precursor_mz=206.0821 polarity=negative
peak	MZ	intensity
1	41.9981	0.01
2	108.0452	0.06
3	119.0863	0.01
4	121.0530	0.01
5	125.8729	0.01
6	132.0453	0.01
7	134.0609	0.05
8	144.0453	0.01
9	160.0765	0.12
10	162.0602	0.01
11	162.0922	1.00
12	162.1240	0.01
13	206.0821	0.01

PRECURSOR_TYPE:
[M-H]-
Anyone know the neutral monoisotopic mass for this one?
207.0895
Molecular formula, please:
C11H13NO3
Assign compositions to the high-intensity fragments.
162.0922 C10H12NO-; 160.0765 C10H10NO-; 108.0452 C6H6NO-
SMILES:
OC(=O)c1cc2c([nH]c1=O)CCCCC2
Which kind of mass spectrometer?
Orbitrap ID-X
Which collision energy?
45% (normalized)
